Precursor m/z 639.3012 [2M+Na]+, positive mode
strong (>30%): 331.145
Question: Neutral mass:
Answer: 308.1558
Question: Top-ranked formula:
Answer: C16H24N2O2S
Question: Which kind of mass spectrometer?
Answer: Bruker timsTOF Pro 2
Question: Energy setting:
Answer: 20/40/60 eV combined
Question: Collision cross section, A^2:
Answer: 240.3
